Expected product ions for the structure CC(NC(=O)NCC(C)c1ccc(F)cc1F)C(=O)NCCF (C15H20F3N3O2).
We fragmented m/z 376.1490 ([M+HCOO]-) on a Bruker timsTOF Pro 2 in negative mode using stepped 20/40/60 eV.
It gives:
1) 113.072 = 14
2) 133.078 = 76
3) 139.051 = 16
4) 150.072 = 15
5) 159.058 = 65
6) 267.095 = 44
7) 310.137 = 16
8) 330.143 = 100
CCS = 183.3
